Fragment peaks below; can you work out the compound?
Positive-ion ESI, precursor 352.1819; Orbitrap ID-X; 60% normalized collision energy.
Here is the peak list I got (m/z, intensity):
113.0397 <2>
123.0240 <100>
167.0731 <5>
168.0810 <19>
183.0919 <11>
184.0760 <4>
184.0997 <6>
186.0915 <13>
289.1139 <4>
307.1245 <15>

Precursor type [M+H]+; M(neutral) = 352.1819 - 1.0073 = 351.1746 Da.
Accurate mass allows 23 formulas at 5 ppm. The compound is C21H22FN3O (-0.2 ppm, 12 rings plus double bonds).
Top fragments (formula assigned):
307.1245 C19H16FN2O+, loss of dimethylamine or ethylamine (C2H7N)
184.0997 C12H12N2+, loss of C9H11FNO
183.0919 C12H11N2+, loss of C9H12FNO
168.0810 C12H10N+, loss of C9H13FN2O
123.0240 C7H4FO+, loss of C14H19N3
Fragments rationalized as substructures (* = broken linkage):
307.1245 *C1CCc2[nH]c3ccc(NC(=O)c4ccc(F)cc4)cc3c2C1
184.0997 *Nc1ccc2[nH]c3c(c2c1)CC(*)CC3
183.0919 *Nc1ccc2[nH]c3c(c2c1)CC(*)CC3
168.0810 *c1ccc2[nH]c3c(c2c1)CC(*)CC3
Structure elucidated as CN(C)C1CCc2[nH]c3ccc(NC(=O)c4ccc(F)cc4)cc3c2C1; its formula is C21H22FN3O.
